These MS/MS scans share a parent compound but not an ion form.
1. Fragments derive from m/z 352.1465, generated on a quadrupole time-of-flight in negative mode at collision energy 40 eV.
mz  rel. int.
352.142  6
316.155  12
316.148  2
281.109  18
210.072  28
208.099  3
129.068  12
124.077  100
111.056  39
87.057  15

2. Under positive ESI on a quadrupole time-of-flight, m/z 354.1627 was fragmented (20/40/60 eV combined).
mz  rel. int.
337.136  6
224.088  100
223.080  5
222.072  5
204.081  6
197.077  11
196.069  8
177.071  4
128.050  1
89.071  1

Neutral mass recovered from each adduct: 353.1538 from 352.1465 as [M-H]-, 353.1554 from 354.1627 as [M+H]+.
Suggest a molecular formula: C20H20FN3O2. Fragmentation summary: from the [M+H]+ precursor, 337.136 C20H18FN2O2+; 224.088 C15H11FN+; 223.080 C15H10FN+; 222.072 C15H9FN+; 204.081 C15H10N+. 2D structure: NC(=O)CCNC(=O)CCc1c(-c2ccccc2)[nH]c2ccc(F)cc12.
